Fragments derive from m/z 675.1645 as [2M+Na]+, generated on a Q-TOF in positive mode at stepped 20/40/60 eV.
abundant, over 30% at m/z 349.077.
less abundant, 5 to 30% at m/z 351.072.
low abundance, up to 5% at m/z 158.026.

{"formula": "C13H18N4O2S2", "groups": "sulfonamide, thioether, benzene ring", "smiles": "Cn1c(SCCNS(=O)(=O)CC)nnc1-c1ccccc1"}
